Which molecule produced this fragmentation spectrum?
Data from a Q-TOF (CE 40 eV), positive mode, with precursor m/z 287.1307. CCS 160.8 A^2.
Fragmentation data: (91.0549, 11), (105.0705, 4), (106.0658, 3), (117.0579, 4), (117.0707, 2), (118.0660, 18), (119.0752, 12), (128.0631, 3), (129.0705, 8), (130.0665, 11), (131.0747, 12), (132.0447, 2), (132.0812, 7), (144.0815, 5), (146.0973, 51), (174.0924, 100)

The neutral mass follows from [M+H]+ as 287.1307 - 1.0073 = 286.1234 Da.
Accurate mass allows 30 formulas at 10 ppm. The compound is C15H15FN4O (+1.5 ppm, 10 rings plus double bonds).
Product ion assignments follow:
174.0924 C11H12NO+, loss of C4H4FN3
132.0812 C9H10N+, loss of C6H6FN3O
Here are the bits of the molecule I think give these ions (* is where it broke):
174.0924 *Cc1cccc(N2CCCC2=O)c1
Name: 1-(3-{[(6-fluoropyrimidin-4-yl)amino]methyl}phenyl)pyrrolidin-2-one; Formula: C15H15FN4O; SMILES: O=C1CCCN1c1cccc(CNc2cc(F)ncn2)c1
